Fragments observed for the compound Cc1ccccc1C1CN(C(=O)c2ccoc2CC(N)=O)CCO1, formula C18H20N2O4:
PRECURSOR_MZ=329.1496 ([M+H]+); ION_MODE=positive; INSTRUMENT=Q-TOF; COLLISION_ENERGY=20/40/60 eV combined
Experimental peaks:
95.0133 14 C5H3O2+
96.0449 10 C5H6NO+
105.0705 6 C8H9+
109.0289 39 C6H5O2+
115.0550 3 C9H7+
117.0706 4 C9H9+
124.0399 100 C6H6NO2+
133.0892 4 C9H11N+
135.0084 11 C7H3O3+
152.0350 38 C7H6NO3+
160.1127 3 C11H14N+
178.1232 66 C11H16NO+
197.0966 5
199.0758 4
211.0761 4 C14H11O2+
256.1335 4 C16H18NO2+
284.1287 19 C17H18NO3+
311.1392 3 C18H19N2O3+
312.1238 31 C18H18NO4+
329.1502 33 C18H21N2O4+
